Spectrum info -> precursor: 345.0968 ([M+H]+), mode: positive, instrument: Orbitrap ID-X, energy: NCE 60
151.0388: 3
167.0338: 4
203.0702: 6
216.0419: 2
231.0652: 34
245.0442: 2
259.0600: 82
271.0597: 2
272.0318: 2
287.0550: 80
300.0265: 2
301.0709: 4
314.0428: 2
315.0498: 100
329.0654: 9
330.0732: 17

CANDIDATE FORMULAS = C18H16O7 (-0.2 ppm), C9H18F2N6O2S2 (-1.6 ppm), C19H20O2S2 (-2.8 ppm), C11H13F5N4O3 (-3.7 ppm); 50 CHNOPSFCl formulas within 5 ppm
FORMULA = C18H16O7
CLASS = Phenylpropanoids and polyketides / Flavonoids
NP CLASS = Shikimates and Phenylpropanoids / Flavonoids / Flavonols
NAME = Ayanin
SMILES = c1c(OC)cc(O)c2c(=O)c(OC)c(-c3ccc(OC)c(O)c3)oc12
REPORTED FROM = Melicope semecarpifolia, Kaempferia parviflora, Heliotropium chenopodiaceum, Distemonanthus benthamianus, among others
